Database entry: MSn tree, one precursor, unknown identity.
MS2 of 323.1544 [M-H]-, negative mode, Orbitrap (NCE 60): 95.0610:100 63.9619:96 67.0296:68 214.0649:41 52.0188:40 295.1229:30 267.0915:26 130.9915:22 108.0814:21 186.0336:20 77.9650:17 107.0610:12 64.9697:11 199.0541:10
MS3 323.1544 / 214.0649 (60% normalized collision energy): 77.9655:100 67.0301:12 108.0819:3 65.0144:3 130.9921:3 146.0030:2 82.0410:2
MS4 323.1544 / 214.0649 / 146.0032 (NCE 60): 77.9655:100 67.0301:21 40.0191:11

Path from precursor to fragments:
C15H23N4O2S-, minus C7H11N gives C8H12N3O2S-, minus C5H8 gives C3H4N3O2S-
FORMULA: C15H24N4O2S
SMILES: O=S(=O)(NC1CCNC12CCC2)c1ccnn1CC1CCC1
